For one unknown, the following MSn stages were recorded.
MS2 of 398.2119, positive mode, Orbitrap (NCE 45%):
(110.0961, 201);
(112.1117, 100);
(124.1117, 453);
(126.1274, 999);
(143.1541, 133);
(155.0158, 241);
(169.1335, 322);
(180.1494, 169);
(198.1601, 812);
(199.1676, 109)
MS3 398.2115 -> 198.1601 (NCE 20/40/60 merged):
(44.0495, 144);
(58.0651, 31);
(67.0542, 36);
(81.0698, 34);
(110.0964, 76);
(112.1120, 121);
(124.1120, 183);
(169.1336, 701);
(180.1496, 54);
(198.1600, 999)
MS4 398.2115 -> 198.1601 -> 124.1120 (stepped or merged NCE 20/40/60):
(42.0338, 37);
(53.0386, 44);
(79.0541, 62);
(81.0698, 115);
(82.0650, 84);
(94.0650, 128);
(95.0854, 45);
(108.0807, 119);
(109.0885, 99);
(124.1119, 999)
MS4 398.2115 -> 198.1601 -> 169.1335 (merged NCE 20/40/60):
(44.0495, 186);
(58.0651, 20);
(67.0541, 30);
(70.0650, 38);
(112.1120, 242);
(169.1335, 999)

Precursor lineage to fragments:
C19H32N3O4S+ -(C9H12O3S)-> C10H20N3O+ -(C2H6N2O)-> C8H14N+
C19H32N3O4S+ -(C9H12O3S)-> C10H20N3O+ -(CH3N)-> C9H17N2O+
adduct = [M+H]+
formula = C19H31N3O4S
smiles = c1(S(=O)(=O)NC(C(=O)NCC2(C)CCN(C)CC2)C(C)O)ccc(C)cc1
